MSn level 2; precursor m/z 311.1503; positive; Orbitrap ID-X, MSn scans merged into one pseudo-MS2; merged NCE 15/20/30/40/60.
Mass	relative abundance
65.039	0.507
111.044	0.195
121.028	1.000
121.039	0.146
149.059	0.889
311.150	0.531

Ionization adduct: [M+H]+
Which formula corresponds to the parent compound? C17H18N4O2
Major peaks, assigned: 149.059 C9H9O2+, 121.028 C7H5O2+, 65.039 C5H5+
Structure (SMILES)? CCOc1ccc(C(=O)Nc2nc3cccnc3n2CC)cc1
